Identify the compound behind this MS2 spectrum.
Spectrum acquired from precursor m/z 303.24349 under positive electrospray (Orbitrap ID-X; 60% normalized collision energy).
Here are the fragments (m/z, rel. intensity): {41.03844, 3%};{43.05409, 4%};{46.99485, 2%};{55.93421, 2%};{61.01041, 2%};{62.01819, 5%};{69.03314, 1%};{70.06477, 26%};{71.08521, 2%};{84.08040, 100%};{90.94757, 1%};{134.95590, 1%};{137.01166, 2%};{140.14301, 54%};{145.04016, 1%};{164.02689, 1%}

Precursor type [M+H]+; M(neutral) = 303.24349 - 1.0073 = 302.2362 Da.
Accurate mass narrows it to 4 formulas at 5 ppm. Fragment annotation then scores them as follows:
C19H30N2O +1.3 ppm, 92%
C16H31FN2O2 -2.5 ppm, 92%
C17H35O2P -4.1 ppm, 5%
C18H35ClO -4.7 ppm, 4%
Result: C19H30N2O (+1.3 ppm, RDBE 6). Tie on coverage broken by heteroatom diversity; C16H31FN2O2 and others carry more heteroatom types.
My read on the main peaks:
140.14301 C9H18N+, loss of C10H13NO
84.08040 C5H10N+, loss of C14H21NO
70.06477 C4H8N+, loss of C15H23NO; pyrrolinium (proline/pyrrolidine immonium)
43.05409 C3H7+, loss of C16H24N2O
41.03844 C3H5+, loss of C16H26N2O
Fragment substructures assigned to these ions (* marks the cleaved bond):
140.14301 *C1CCCN1CCC(C)C
70.06477 *C1CCCN1*
Final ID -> Cc1cc(C)c(NC(=O)C2CCCN2CCC(C)C)c(C)c1 | C19H30N2O
